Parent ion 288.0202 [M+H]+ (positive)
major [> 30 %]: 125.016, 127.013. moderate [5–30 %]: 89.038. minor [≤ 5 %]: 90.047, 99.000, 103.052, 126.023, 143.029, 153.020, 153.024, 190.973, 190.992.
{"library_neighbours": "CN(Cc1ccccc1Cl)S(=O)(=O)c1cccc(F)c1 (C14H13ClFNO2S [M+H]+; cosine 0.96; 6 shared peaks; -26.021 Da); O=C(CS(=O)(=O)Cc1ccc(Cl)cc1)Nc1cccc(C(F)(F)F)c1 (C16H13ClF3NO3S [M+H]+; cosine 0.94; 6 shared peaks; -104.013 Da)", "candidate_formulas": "C10H10ClN3O3S (-0.8 ppm), C10H13Cl2F2NS (+5.4 ppm), C6H9ClF2N5O2P (-7.4 ppm), C8H6F5N3OS (-7.8 ppm), C6H12Cl2N5O2P (+8.2 ppm); 47 CHNOPSFCl formulas within 10 ppm", "formula": "C10H10ClN3O3S", "rdbe": "7", "name": "3-chloro-4-methyl-N-(4-methyl-1,2,5-oxadiazol-3-yl)benzene-1-sulfonamide", "smiles": "n1onc(NS(=O)(=O)c2ccc(C)c(Cl)c2)c1C", "instrument": "Bruker timsTOF Pro 2", "collision_energy": "40 eV", "ccs": "159.8"}
